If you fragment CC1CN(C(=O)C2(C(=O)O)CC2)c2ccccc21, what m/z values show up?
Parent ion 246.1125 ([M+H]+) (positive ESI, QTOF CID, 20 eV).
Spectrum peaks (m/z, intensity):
95.0135 13 C5H3O2+
113.0237 64 C5H5O3+
134.0968 47 C9H12N+
160.0765 28 C10H10NO+
170.0601 2 C11H8NO+
228.1027 100 C14H14NO2+
246.1128 14 C14H16NO3+
CCS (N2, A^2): 152.4
